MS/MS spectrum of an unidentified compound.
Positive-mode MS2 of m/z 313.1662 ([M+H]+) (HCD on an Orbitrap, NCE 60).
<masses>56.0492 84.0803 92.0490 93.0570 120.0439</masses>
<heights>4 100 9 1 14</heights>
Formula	C17H20N4O2
Name	1-[2-(3-CYCLOPROPYL-1,2,4-OXADIAZOL-5-YL)PIPERIDIN-1-YL]-2-(PYRIDIN-3-YL)ETHAN-1-ONE
Smiles	C1(c2noc(C3CCCCN3C(=O)Cc3cccnc3)n2)CC1
